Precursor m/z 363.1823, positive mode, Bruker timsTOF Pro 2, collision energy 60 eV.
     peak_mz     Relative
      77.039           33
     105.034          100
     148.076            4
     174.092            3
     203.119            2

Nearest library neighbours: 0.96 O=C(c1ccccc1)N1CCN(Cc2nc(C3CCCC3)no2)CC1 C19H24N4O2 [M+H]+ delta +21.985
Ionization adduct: [M+H]+
Neutral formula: C21H22N4O2
Indicative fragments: 105.034 = benzoyl, 77.039 = phenyl
What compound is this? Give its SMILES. c1ccc2c(=O)[nH]c(CCN3CCN(C(=O)c4ccccc4)CC3)nc2c1
